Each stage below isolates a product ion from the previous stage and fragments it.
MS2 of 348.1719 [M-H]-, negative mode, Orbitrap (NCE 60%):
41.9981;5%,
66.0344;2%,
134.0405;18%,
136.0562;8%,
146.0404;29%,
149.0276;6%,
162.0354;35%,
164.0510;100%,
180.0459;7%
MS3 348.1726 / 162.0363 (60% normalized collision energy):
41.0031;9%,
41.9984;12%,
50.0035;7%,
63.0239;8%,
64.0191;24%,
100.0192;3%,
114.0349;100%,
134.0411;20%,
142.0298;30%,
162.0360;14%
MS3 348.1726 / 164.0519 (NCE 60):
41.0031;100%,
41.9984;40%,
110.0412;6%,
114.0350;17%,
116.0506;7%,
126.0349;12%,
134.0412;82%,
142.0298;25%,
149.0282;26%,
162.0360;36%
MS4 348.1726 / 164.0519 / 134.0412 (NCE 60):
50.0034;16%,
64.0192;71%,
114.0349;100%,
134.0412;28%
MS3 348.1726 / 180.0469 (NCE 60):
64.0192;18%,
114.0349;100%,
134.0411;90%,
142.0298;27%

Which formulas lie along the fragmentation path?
C18H23FN3O3-, minus C9H18N2O2 gives C9H5FNO-
C18H23FN3O3-, minus C9H16N2O2 gives C9H7FNO-, minus CH2O gives C8H5FN-
C18H23FN3O3-, minus C9H16N2O gives C9H7FNO2-
- What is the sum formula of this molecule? C18H24FN3O3
- Proposed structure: CC1(C)CN(CCNC(=O)C2CC(=O)Nc3cc(F)ccc32)CCO1
